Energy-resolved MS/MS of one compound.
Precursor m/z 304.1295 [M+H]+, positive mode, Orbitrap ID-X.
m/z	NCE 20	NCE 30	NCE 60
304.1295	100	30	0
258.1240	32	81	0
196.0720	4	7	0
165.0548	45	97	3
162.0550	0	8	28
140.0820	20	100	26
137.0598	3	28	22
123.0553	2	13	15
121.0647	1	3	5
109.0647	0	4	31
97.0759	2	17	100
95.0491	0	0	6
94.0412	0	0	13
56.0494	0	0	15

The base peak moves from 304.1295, C15H18N3O4+, at the lowest energy to 97.0759, C5H9N2+, at the highest.
Q: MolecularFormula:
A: C15H17N3O4
Q: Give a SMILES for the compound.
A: COc1ccc(C(NC(=O)c2cc(C)nn2C)C(=O)O)cc1
